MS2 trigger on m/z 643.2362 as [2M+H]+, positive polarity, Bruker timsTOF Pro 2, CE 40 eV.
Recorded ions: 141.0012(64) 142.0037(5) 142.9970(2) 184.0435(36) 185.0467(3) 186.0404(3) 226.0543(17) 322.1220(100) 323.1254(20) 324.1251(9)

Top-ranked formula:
C15H19N3O3S
Suggested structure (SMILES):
COc1ccsc1C(=O)N1CCOCC1c1c(C)n[nH]c1C
Q: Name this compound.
3-(3,5-dimethyl-1H-pyrazol-4-yl)-4-(3-methoxythiophene-2-carbonyl)morpholine
